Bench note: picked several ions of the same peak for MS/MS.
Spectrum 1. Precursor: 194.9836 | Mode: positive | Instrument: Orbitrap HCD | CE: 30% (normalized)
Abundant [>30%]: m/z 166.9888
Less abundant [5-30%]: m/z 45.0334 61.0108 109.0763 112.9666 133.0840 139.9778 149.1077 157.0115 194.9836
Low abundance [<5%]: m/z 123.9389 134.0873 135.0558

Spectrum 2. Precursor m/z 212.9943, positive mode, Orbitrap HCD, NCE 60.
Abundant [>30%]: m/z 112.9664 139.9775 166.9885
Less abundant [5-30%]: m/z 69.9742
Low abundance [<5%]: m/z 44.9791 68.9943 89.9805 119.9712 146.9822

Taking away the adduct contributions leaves 211.9869 from 194.9836 as [M+H-H2O]+, 211.9870 from 212.9943 as [M+H]+.
formula: C5H3F3N2O2S
fragments: from the [M+H-H2O]+ precursor, 166.9888 C4H2F3N2S+
smiles: Nc1nc(C(=O)O)c(C(F)(F)F)s1
